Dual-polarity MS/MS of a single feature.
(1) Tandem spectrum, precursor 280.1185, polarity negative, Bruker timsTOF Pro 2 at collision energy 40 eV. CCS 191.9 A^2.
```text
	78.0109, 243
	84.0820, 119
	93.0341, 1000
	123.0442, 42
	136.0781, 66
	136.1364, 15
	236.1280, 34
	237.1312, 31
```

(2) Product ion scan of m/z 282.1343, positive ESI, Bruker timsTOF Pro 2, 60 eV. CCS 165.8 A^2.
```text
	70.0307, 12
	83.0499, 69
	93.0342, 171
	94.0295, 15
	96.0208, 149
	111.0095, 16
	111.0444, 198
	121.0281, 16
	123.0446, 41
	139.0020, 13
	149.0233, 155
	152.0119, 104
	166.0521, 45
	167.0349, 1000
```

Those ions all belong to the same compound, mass 281.1258 from 280.1185 as [M-H]-, 281.1270 from 282.1343 as [M+H]+.
Q: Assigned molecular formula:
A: C14H19NO5
Q: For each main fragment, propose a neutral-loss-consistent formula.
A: from the [M+H]+ precursor, 167.0349 C8H7O4+, 149.0233 C8H5O3+, 111.0444 C6H7O2+, 96.0208 C5H4O2+, 93.0342 C6H5O+
Q: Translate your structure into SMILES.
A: O=C(O)c1cc(C(=O)N2CCOCCC2C)oc1CC
